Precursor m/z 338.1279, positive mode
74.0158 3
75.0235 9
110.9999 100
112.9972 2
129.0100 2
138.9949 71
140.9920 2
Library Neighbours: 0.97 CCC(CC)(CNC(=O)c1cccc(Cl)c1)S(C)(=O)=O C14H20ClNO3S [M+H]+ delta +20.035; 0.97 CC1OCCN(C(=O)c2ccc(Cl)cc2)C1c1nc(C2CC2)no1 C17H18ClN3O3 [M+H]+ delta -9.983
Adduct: [M+H]+
Formula: C16H20ClN3O3
Precursor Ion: C16H21ClN3O3+
Fragments: 138.9949 C7H4ClO+; 110.9999 C6H4Cl+; 75.0235 C6H3+; 74.0158 C6H2+
Smiles: COCCN1C(=O)NC2CN(C(=O)c3ccc(Cl)cc3)CCC21
Instrument: Bruker timsTOF Pro 2
Collision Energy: 60 eV
